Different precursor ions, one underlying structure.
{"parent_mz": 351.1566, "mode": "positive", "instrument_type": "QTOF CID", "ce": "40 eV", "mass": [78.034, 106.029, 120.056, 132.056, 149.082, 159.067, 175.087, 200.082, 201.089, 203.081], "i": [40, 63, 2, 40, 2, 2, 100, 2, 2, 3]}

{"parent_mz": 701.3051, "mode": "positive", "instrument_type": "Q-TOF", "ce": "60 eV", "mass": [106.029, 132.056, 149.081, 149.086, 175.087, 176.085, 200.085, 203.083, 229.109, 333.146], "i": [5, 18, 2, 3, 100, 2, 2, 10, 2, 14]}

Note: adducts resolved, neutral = 350.1493 from 351.1566 as [M+H]+, 350.1489 from 701.3051 as [2M+H]+.
Formula	C18H18N6O2
Fragments	from the [M+H]+ precursor, 175.087 C10H11N2O+; 132.056 C7H6N3+; 106.029 C6H4NO+; 78.034 C5H4N+
Smiles	O=C(NCc1nnc2ccccn12)C1CCCN1C(=O)c1ccccn1
